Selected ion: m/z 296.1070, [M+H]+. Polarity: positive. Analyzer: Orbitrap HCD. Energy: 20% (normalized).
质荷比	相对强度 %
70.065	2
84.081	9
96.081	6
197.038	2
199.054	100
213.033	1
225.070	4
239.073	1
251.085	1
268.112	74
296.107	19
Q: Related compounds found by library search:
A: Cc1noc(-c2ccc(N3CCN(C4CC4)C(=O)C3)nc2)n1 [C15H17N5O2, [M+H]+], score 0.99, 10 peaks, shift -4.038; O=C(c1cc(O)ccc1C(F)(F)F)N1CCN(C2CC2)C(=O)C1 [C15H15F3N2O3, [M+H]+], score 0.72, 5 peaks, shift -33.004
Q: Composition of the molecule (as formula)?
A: C13H17N3O3S
Q: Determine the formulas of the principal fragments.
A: 268.112 C12H18N3O2S+, 225.070 C10H13N2O2S+, 199.054 C8H11N2O2S+, 96.081 C6H10N+, 84.081 C5H10N+
Q: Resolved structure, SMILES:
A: CS(=O)(=O)c1ccc(N2CCN(C3CC3)C(=O)C2)nc1
